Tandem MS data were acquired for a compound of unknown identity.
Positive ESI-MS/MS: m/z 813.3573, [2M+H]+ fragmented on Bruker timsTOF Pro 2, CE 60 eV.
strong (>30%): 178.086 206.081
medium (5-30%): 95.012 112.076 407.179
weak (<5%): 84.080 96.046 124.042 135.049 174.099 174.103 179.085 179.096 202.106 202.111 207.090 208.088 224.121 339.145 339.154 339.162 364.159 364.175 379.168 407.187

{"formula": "C21H22N6O3", "smiles": "O=C(Nc1cccc(-c2nnnn2C2CC2)c1)C1CCN(C(=O)c2ccco2)CC1", "name": "N-[3-(1-cyclopropyl-1H-1,2,3,4-tetrazol-5-yl)phenyl]-1-(furan-2-carbonyl)piperidine-4-carboxamide"}
